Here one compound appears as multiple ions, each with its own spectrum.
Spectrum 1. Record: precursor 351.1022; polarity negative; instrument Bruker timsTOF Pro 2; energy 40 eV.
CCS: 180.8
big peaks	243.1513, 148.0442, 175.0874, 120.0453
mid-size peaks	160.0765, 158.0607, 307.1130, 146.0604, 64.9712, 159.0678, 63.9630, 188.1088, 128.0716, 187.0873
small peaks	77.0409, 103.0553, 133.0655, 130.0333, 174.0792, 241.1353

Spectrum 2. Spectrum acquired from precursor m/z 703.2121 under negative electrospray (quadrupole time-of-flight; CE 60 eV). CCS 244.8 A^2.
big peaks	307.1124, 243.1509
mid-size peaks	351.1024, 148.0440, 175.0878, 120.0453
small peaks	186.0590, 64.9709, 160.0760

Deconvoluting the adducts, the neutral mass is 352.1095 from 351.1022 as [M-H]-; 352.1097 from 703.2121 as [2M-H]-.
What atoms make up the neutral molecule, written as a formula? C16H20N2O5S. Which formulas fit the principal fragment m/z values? from the [2M-H]- precursor, 307.1124 C15H19N2O3S-, 148.0440 C5H10NO2S-, 120.0453 C7H6NO-. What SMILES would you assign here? O=C(O)C1CCCN(S(=O)(=O)C2CN(C(=O)c3ccccc3)C2)C1.
